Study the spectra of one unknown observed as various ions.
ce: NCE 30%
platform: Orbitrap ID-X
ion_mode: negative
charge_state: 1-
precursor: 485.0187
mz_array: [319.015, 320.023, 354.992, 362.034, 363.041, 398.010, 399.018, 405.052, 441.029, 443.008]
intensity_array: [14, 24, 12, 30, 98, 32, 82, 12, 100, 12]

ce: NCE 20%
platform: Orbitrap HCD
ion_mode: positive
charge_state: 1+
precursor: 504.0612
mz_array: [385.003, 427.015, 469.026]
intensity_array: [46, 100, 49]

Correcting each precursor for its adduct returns 486.0260 from 485.0187 as [M-H]-; 486.0274 from 504.0612 as [M+NH4]+.
Best-fit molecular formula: C24H16Cl2O7. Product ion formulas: from the [M-H]- precursor, 441.029 C23H15Cl2O5-; 399.018 C21H13Cl2O4-; 398.010 C21H12Cl2O4-; 363.041 C21H12ClO4-; 362.034 C21H11ClO4-. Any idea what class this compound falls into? Organoheterocyclic compounds > Benzopyrans > 1-benzopyrans. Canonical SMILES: c1c(OC(C)=O)c(Cl)cc2c1Oc1cc(OC(C)=O)c(Cl)cc1C2c1ccccc1C(=O)O.
